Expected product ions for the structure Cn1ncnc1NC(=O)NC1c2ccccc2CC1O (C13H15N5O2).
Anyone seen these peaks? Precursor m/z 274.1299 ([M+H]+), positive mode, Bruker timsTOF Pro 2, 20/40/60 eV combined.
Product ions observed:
large, >30%: [99.0674 125.0464 133.0651]
medium, 5-30%: [77.0384 91.0550 103.0559 105.0700 115.0549 142.0717]
small, <5%: [142.0754 150.0923]
